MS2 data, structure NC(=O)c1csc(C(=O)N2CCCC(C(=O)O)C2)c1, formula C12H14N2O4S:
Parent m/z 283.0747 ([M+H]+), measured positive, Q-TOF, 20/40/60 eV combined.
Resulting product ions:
[
ion 68.9799: 2
ion 82.9956: 4 C4H3S+
ion 84.0814: 2 C5H10N+
ion 86.9905: 2
ion 95.0131: 3 C5H3O2+
ion 110.9904: 13 C5H3OS+
ion 112.0762: 2 C6H10NO+
ion 120.0086: 4
ion 126.0013: 3 C5H4NOS+
ion 135.9856: 8 C6H2NOS+
ion 153.9961: 100 C6H4NO2S+
ion 237.0697: 7 C11H13N2O2S+
ion 248.0379: 3 C12H10NO3S+
ion 265.0644: 22 C12H13N2O3S+
ion 283.0751: 9 C12H15N2O4S+
]
CCS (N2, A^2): 163.6
